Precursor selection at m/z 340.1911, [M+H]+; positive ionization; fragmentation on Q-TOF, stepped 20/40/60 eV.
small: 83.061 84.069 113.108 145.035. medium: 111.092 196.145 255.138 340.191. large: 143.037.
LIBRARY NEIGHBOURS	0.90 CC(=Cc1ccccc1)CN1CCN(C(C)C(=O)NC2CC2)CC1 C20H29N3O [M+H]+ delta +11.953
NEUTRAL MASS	339.1826
CANDIDATE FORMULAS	C15H31Cl2N3O (-1.8 ppm), C16H26ClN5O (+3.6 ppm), C15H27F2NO5 (-5.6 ppm); 33 CHNOPSFCl formulas within 10 ppm
FORMULA	C16H26ClN5O
RDBE	6
SMILES	Cn1nc(C)c(Cl)c1CN1CCN(C(C)C(=O)NC2CC2)CC1
NAME	2-{4-[(4-chloro-1,3-dimethyl-1H-pyrazol-5-yl)methyl]piperazin-1-yl}-N-cyclopropylpropanamide
